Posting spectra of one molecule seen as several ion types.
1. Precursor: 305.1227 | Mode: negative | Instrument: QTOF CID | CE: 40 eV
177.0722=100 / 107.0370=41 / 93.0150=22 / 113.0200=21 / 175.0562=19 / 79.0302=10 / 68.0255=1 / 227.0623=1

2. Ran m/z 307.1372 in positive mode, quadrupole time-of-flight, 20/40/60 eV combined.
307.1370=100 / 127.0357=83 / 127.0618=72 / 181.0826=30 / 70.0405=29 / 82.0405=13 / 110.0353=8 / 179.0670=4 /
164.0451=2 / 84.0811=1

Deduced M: 306.1300 from 305.1227 as [M-H]-, 306.1299 from 307.1372 as [M+H]+.
Formula: C15H16F2N4O
Fragments: from the [M+H]+ precursor, 181.0826 C11H11F2+, 127.0618 C4H7N4O+, 127.0357 C7H5F2+, 82.0405 C3H4N3+, 70.0405 C2H4N3+
Smiles: O=C(Cn1ccnn1)NC1(c2ccc(F)cc2F)CCCC1
